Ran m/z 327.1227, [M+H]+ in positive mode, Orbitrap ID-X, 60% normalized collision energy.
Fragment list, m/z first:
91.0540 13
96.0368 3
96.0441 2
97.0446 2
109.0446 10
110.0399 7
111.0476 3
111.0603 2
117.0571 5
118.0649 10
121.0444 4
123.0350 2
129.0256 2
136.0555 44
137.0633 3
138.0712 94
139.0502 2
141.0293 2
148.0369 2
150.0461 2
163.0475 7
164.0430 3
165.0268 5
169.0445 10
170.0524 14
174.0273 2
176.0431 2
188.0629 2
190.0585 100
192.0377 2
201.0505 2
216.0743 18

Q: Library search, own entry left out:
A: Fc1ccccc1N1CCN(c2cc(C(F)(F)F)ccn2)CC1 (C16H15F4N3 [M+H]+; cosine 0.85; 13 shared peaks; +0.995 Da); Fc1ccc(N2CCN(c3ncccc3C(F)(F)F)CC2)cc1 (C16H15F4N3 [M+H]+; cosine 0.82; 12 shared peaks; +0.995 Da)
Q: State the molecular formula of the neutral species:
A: C15H14F4N4
Q: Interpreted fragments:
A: 190.0585 C7H7F3N3+, 138.0712 C8H9FN+, 136.0555 C8H7FN+
Q: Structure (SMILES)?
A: Fc1ccc(N2CCN(c3nccc(C(F)(F)F)n3)CC2)cc1
